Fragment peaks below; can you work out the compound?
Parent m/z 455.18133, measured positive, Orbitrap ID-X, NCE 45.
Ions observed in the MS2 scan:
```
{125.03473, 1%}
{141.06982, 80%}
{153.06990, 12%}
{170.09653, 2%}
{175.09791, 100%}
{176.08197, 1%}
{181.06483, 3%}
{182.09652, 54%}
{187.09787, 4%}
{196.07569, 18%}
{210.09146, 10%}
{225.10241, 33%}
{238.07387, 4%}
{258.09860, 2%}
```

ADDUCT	[M+H]+
NEUTRAL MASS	454.1753
PRECURSOR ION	C25H23N6O3+
FRAGMENTS	225.10241 C14H13N2O+; 196.07569 C13H10NO+; 182.09652 C13H12N+; 175.09791 C9H11N4+; 141.06982 C11H9+
FORMULA	C25H22N6O3
RDBE	18
GROUPS	amide; imide; urea; benzene ring
SMILES	C(=O)(CN1C(=O)NC(C)(c2ccc3ccccc3c2)C1=O)Nc1ccc(-c2n[nH]c(C)n2)cc1
